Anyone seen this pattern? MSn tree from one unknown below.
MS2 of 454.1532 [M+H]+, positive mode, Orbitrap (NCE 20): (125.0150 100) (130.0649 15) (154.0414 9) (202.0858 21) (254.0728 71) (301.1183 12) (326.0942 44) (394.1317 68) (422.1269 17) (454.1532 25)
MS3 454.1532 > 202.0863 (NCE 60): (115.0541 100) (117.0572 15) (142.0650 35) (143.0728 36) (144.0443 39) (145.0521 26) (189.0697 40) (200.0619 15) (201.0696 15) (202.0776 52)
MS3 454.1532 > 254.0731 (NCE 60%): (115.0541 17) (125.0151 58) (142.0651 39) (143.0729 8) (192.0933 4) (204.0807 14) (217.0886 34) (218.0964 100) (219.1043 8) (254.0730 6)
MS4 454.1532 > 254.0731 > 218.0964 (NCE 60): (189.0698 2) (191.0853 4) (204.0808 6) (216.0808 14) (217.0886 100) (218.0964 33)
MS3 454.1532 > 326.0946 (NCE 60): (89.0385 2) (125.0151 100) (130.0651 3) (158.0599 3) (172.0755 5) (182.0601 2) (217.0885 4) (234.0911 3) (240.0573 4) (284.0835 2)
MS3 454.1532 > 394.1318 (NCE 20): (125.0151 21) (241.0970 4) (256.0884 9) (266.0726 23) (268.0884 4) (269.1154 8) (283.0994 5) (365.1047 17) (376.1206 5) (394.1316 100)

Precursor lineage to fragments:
C24H25ClN3O4+ -(C12H13ClN2O2)-> C12H12NO2+
C24H25ClN3O4+ -(C2H4O2)-> C22H21ClN3O2+
Q: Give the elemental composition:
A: C24H24ClN3O4
Q: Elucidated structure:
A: COC(=O)C(Cc1c[nH]c2ccccc12)NC(=O)C1CC(=O)N(Cc2ccc(Cl)cc2)C1
